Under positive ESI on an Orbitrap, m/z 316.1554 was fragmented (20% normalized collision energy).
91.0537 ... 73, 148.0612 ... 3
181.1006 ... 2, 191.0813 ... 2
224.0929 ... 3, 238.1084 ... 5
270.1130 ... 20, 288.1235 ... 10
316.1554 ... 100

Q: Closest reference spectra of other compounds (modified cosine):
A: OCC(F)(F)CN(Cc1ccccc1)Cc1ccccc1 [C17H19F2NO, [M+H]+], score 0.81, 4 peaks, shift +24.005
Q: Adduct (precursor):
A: [M+H]+
Q: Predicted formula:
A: C19H17N5
Q: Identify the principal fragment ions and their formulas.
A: 238.1084 C13H12N5+; 148.0612 C6H6N5+; 91.0537 C7H7+
Q: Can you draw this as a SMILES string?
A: N#Cc1cnc(N(Cc2ccccc2)Cc2ccccc2)nc1N
Q: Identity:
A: 4-amino-2-(dibenzylamino)-5-pyrimidinecarbonitrile
